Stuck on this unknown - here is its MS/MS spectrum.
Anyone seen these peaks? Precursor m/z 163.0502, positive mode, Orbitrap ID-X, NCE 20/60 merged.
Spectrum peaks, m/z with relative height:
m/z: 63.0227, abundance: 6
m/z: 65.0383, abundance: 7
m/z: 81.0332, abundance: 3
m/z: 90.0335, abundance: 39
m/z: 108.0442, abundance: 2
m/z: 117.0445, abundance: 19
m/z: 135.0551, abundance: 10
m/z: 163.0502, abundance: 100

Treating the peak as [M+H]+ leaves a neutral of 163.0502 - 1.0073 = 162.0429 Da.
A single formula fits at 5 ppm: C8H6N2O2 (0.0 ppm; RDBE 7).
Given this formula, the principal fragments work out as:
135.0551 C7H7N2O+, loss of carbon monoxide (CO)
117.0445 C7H5N2+, loss of formic acid (or H2O + CO) (CH2O2)
Identification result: Imidazo[1,2-a]pyridine-2-carboxylic acid (C8H6N2O2) with SMILES O=C(O)c1cn2ccccc2n1.
